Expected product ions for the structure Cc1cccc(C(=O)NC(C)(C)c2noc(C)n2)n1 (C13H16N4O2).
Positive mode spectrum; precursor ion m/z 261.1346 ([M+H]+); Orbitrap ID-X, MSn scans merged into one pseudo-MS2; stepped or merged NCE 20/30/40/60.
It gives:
# LARGE [>30%]
65.039,92.049 [C6H6N+],110.060 [C6H8NO+],137.071 [C7H9N2O+],138.055,177.102 [C10H13N2O+]
# MEDIUM [5-30%]
43.018,43.029 [CH3N2+],83.060 [C4H7N2+],119.060 [C7H7N2+],125.071 [C6H9N2O+],261.135 [C13H17N4O2+]
# SMALL [<5%]
120.044 [C7H6NO+]
